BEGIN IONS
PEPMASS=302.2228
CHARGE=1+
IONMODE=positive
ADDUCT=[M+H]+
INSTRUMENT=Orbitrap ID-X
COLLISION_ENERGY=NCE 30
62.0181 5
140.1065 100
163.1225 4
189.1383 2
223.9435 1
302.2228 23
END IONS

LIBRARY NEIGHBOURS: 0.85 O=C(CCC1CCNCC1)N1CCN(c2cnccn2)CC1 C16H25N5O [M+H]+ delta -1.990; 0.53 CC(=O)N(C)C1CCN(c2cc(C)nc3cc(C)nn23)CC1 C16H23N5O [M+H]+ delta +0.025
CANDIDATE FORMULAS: C18H27N3O (+0.4 ppm), C8H25F2N9O (+1.7 ppm), C15H28FN3O2 (-3.4 ppm), C13H27F4N3 (+4.7 ppm)
FORMULA: C18H27N3O
FRAGMENTS: 163.1225 C10H15N2+; 140.1065 C8H14NO+
SMILES: O=C(NCCN1CCN(c2ccccc2)CC1)C1CCCC1
